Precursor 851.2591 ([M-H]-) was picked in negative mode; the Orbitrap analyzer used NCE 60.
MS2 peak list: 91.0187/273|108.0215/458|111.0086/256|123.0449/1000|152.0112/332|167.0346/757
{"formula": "C39H48O21", "smiles": "COC(=O)C1=COC(OC2OC(CO)C(O)C(O)C2O)C(=CCOC(=O)c2ccc(OC3OC(CO)C(O)C(O)C3O)c(OC)c2)C1CC(=O)OCCc1ccc(O)cc1"}
